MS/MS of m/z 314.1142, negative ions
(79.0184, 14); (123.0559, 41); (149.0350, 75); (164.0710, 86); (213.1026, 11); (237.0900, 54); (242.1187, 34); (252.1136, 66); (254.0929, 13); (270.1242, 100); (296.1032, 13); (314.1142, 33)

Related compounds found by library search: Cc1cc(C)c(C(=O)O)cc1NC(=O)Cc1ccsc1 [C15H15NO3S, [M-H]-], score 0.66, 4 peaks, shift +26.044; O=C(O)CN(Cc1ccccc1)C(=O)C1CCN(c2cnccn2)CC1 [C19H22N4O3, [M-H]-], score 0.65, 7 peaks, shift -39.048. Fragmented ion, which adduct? [M-H]-. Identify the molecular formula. C16H17N3O4. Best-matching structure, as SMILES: Cc1n[nH]c(=O)c(C(=O)N(C)Cc2ccc(C(=O)O)cc2)c1C. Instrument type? Orbitrap ID-X. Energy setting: 30% (normalized).
